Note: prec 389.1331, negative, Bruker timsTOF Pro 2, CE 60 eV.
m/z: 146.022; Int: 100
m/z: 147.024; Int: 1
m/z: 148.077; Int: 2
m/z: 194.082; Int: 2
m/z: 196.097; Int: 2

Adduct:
[M+HCOO]-
exact_mass_neutral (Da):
344.1348
Neutral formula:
C16H19F3N2O3
Main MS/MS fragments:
146.022 C6H3F3N-
Can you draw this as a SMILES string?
O=C(NCC12CCCC(CO)(CO1)C2)c1cccnc1C(F)(F)F
